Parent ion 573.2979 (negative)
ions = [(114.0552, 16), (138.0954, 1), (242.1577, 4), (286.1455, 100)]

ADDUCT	[2M-H]-
NEUTRAL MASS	287.1521
FORMULA	C17H21NO3
FRAGMENTS	286.1455 C17H20NO3-, 114.0552 C5H8NO2-
SMILES	O=C(CC1CC(c2ccccc2)C1)NC1CC(C(=O)O)C1
INSTRUMENT	Bruker timsTOF Pro 2
COLLISION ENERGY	40 eV
CCS	245.4
